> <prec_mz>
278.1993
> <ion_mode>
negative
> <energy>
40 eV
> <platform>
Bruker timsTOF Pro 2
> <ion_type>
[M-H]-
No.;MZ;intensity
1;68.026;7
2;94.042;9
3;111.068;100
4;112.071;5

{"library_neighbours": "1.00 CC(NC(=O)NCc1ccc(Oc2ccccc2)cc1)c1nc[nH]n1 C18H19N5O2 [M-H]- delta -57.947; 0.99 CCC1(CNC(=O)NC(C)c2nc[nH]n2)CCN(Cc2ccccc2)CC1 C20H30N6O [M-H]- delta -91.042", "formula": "C14H25N5O", "precursor_ion": "C14H24N5O-", "fragments": "111.068 C4H7N4-; 94.042 C4H4N3-; 68.026 C2H2N3-", "smiles": "CC(CCC1CCCC1)NC(=O)NC(C)c1nc[nH]n1"}
